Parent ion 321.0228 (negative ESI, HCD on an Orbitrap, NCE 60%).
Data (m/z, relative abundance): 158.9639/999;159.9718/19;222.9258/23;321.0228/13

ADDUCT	[M-H]-
FORMULA	C12H16Cl2N2O2S
SMILES	CC1CCN(S(=O)(=O)Nc2cc(Cl)cc(Cl)c2)CC1
NAME	N-(3,5-dichlorophenyl)-4-methyl-1-piperidinesulfonamide
